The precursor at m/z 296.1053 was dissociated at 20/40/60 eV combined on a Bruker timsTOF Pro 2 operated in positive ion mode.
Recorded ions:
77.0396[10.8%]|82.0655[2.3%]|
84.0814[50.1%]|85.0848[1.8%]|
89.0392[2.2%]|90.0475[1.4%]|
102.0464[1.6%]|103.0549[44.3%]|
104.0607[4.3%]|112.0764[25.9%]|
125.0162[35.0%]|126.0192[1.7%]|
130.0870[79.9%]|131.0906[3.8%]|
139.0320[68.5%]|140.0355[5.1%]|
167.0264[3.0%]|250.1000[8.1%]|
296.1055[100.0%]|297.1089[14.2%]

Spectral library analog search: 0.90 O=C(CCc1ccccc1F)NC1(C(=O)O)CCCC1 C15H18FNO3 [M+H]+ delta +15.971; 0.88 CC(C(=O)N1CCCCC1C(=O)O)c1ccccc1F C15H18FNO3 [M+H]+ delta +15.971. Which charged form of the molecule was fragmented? [M+H]+. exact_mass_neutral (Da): 295.0975. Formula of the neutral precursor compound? C15H18ClNO3. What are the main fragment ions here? 139.0320 C8H8Cl+; 130.0870 C6H12NO2+; 125.0162 C7H6Cl+; 103.0549 C8H7+; 84.0814 C5H10N+. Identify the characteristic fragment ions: 125.0162 = chlorobenzyl; 77.0396 = phenyl. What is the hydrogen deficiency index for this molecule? 7. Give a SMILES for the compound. CC1(C(=O)O)CCN(C(=O)CCc2ccccc2Cl)C1.
